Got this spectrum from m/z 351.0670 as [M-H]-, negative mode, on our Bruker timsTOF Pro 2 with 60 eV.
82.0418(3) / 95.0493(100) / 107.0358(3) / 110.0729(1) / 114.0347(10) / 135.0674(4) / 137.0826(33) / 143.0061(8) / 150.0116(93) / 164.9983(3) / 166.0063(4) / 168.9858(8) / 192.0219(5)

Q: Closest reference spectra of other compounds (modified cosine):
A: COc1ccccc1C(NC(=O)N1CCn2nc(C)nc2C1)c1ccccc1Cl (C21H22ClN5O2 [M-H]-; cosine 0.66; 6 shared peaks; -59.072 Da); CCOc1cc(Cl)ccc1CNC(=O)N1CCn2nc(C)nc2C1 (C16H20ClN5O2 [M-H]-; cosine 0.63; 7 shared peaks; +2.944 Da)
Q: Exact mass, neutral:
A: 352.0738
Q: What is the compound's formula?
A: C15H14ClFN4O3
Q: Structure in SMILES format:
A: OC(=O)C1Cn2c(C)nnc2CN1C(=O)Cc1c(F)cccc1Cl
